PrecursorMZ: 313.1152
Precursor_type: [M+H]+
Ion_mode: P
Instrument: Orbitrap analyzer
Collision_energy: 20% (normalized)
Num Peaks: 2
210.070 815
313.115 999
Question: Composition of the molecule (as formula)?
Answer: C13H20N4OS2
Question: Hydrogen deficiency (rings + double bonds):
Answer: 6
Question: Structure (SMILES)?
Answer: Cc1nnc(N2CCCC(C(=O)N3CCSCC3)C2)s1
